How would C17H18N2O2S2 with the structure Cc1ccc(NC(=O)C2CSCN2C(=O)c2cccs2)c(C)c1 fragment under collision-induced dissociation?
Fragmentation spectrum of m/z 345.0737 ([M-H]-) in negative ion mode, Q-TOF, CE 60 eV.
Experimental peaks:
# +++, >30%
82.996 [C4H3S-]	84.976 [C3HOS-]	120.082 [C8H10N-]
Ion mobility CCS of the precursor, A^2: 182.4
